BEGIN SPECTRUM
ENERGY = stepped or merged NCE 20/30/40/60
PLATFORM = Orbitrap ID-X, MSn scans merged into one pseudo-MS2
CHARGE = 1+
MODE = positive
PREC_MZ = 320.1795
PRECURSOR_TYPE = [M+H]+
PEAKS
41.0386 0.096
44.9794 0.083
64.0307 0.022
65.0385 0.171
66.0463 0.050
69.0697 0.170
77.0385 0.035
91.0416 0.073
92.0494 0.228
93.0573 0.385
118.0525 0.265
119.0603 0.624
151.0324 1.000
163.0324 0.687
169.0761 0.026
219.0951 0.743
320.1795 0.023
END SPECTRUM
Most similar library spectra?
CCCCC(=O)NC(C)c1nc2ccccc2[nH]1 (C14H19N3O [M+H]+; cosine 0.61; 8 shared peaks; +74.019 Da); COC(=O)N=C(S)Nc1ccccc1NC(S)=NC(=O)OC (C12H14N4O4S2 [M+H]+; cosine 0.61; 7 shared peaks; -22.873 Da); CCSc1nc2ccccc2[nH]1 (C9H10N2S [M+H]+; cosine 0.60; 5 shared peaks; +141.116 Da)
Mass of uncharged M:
319.1718
Predicted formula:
C17H25N3OS
What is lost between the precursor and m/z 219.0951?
C5H11NO
Identified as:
N-pentanoyl-N'-[2-(1-piperidinyl)phenyl]thiourea
Tentative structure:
c1ccc(N2CCCCC2)c(NC(=S)NC(=O)CCCC)c1
